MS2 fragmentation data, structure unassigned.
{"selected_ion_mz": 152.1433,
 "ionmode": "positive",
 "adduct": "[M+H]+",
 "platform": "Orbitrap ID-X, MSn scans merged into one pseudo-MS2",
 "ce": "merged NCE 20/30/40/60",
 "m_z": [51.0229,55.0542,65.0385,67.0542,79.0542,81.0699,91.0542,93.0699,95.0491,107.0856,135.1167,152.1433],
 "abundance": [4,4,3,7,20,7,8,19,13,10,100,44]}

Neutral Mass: 151.1361
Precursor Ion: C10H18N+
Fragments: 135.1167 C10H15+, 107.0856 C8H11+, 93.0699 C7H9+, 91.0542 C7H7+, 79.0542 C6H7+
Neutral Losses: H3N (ammonia) to 135.1167
Formula: C10H17N
Class: Organonitrogen compounds / Amines
Groups: primary amine
Name: amantadine
Smiles: C1C2CC3CC(C2)CC1(N)C3
